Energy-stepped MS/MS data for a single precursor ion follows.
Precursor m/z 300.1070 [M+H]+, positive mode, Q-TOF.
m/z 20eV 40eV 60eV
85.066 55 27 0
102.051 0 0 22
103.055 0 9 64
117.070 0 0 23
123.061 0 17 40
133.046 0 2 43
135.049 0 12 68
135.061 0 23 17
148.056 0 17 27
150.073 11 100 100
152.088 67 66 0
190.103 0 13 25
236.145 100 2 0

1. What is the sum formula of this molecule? C14H18FNO3S
2. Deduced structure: CC1OCCC1S(=O)(=O)N1CCc2c(F)cccc2C1
